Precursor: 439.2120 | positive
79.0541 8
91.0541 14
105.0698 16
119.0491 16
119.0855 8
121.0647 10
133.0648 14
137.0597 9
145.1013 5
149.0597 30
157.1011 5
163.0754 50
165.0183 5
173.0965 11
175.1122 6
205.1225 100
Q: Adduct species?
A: [M+H]+
Q: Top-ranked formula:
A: C26H30O6
Q: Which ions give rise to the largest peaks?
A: 205.1225 C13H17O2+, 173.0965 C12H13O+, 163.0754 C10H11O2+, 149.0597 C9H9O2+, 133.0648 C9H9O+, 119.0491 C8H7O+, 105.0698 C8H9+, 91.0541 C7H7+
Q: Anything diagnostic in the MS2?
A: 91.0541 = benzyl/tropylium
Q: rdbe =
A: 12
Q: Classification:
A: Isoflavonoids / O-methylated isoflavonoids
Q: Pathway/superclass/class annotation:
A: Shikimates and Phenylpropanoids / Isoflavonoids
Q: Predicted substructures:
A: ketone; phenol; methoxy; benzene ring; prenyl
Q: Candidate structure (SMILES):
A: C=CC(C)(C)c1cc(C2COc3cc(O)c(CC=C(C)C)c(O)c3C2=O)c(OC)cc1O
Q: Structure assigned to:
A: Tomentosanol A
Q: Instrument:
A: Orbitrap ID-X
Q: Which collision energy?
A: 60% (normalized)
